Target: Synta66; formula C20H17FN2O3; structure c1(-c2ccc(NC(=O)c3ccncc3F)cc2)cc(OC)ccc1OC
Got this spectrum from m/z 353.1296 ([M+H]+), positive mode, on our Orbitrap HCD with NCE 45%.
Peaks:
124.019(1.000) C6H3FNO+,98.040(0.559) C5H5FN+,97.032(0.196) C5H4FN+,214.086(0.163) C13H12NO2+,323.083(0.156) C18H12FN2O3+
198.091(0.110) C13H12NO+,96.024(0.074) C5H3FN+,303.076(0.069) C18H11N2O3+,198.068(0.066) C13H10O2+,338.106(0.059) C19H15FN2O3+
201.055(0.057),216.078(0.050)
